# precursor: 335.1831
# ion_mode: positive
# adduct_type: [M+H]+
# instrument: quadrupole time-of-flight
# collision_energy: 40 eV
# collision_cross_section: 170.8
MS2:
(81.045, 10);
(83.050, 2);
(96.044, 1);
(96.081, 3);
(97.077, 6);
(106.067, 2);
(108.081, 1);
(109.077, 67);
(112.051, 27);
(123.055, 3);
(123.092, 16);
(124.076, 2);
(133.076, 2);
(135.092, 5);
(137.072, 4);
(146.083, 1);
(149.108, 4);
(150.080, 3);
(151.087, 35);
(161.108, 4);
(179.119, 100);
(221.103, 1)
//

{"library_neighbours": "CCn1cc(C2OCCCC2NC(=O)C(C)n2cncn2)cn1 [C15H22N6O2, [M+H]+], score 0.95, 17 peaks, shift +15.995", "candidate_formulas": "C15H22N6O3 (+1.5 ppm), C13H24F2N6S (+2.1 ppm), C15H24F6O (+8.0 ppm), C12H26N6O3S (-8.6 ppm), C10H20F2N10O (-9.4 ppm); 33 CHNOPSFCl formulas within 10 ppm", "formula": "C15H22N6O3", "precursor_ion": "C15H23N6O3+", "fragments": "179.119 C10H15N2O+; 151.087 C8H11N2O+; 135.092 C8H11N2+; 123.092 C7H11N2+; 112.051 C4H6N3O+; 109.077 C6H9N2+; 97.077 C5H9N2+; 81.045 C4H5N2+", "rdbe": "8", "smiles": "CCn1cc(C2OCCCC2NC(=O)Cn2ncn(C)c2=O)cn1"}
